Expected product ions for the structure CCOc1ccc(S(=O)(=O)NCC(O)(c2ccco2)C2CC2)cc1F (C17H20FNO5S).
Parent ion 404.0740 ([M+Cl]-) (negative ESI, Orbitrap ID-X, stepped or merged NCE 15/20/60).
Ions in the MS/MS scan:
368.0970 100 C17H19FNO5S-
203.0185 44 C8H8FO3S-
111.0254 28 C6H4FO-
218.0295 23 C8H9FNO3S-
188.9904 13
201.9982 9 C7H5FNO3S-
125.0285 8
173.9796 4
300.0711 4 C13H15FNO4S-
126.0125 2
